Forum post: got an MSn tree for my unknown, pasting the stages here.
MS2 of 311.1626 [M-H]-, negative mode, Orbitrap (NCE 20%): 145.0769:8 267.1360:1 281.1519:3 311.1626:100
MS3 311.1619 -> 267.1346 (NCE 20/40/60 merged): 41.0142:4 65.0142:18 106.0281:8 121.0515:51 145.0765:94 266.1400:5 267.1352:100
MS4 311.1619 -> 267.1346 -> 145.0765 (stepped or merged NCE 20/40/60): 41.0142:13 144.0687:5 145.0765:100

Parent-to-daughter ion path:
C16H19N6O- -(C2H4O)-> C14H15N6-
{"formula": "C16H20N6O", "smiles": "OCCNc1nc(Nc2cc(C)cc(C)c2)nc2c1cnn2C", "name": "2-((6-((3,5-dimethylphenyl)amino)-1-methyl-1H-pyrazolo[3,4-d]pyrimidin-4-yl)amino)ethanol"}
